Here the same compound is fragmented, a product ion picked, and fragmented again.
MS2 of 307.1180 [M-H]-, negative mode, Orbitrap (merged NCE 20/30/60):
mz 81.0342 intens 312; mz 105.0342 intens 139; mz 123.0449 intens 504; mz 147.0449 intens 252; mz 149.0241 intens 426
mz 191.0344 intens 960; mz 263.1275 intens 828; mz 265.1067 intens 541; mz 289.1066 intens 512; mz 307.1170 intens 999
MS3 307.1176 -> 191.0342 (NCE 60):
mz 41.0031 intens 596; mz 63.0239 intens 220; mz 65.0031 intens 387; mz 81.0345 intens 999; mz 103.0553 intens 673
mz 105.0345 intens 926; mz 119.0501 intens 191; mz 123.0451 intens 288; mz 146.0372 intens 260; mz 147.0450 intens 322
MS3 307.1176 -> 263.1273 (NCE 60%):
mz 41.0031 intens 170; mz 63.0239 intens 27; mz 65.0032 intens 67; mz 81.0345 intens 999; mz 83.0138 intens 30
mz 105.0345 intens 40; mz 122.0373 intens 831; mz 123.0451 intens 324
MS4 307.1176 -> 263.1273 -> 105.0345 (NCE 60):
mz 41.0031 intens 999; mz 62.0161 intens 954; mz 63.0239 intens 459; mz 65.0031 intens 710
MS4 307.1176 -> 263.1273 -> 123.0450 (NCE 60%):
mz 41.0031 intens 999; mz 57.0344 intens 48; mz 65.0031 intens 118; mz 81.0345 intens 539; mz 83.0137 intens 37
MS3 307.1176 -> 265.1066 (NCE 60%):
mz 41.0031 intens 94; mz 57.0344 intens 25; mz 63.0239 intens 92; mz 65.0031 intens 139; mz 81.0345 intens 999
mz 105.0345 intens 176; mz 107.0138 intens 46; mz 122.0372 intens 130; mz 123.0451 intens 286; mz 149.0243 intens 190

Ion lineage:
C16H19O6- -(CO2)-> C15H19O4-
C16H19O6- -(C2H2O)-> C14H17O5-
1. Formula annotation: C16H20O6
2. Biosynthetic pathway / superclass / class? Polyketides / Macrolides
3. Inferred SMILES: CC1CCCC(O)CC(=O)c2c(O)cc(O)cc2CC(=O)O1
4. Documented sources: Penicillium citreonigrum, Alternaria tomato, Alternaria cinerariae
